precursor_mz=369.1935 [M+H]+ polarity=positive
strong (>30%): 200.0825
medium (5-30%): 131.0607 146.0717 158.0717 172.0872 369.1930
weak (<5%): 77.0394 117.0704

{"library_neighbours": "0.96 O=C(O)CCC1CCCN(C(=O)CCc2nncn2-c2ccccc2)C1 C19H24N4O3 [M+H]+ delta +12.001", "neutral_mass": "368.1848", "formula": "C20H24N4O3", "precursor_ion": "C20H25N4O3+", "fragments": "200.0825 C11H10N3O+, 172.0872 C10H10N3+, 158.0717 C9H8N3+, 146.0717 C8H8N3+", "smiles": "C12CCCCC1CC(C(=O)O)N2C(=O)CCc1nncn1-c1ccccc1", "instrument": "Bruker timsTOF Pro 2", "collision_energy": "stepped 20/40/60 eV", "ccs": "189.6"}
